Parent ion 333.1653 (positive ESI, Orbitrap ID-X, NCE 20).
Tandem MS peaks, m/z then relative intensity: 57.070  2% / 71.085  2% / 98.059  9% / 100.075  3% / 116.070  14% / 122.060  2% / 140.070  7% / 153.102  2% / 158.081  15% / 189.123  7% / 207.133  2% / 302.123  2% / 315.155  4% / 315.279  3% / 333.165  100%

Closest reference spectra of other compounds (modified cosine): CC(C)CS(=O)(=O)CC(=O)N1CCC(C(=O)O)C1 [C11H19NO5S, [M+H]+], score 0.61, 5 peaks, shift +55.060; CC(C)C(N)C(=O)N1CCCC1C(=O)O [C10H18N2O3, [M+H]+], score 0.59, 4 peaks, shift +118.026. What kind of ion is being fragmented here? [M+H]+. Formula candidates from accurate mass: C14H24N2O7 (-1.0 ppm), C9H25ClN6O5 (+1.6 ppm), C15H25FN2O3S (+3.1 ppm), C14H27ClF2O4 (+4.3 ppm), C13H27F2O5P (+4.8 ppm); 24 CHNOPSFCl formulas within 5 ppm. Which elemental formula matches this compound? C14H24N2O7. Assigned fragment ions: 189.123 C8H17N2O3+, 158.081 C7H12NO3+, 140.070 C7H10NO2+, 116.070 C5H10NO2+, 98.059 C5H8NO+. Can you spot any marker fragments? 57.070 = butyl cation. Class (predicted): 1,4-dioxanes. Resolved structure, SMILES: CNC1C(O)C(NC)C2OC3(O)C(=O)CC(C)OC3OC2C1O. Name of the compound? Spectinomycin. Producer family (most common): Streptomycetaceae.
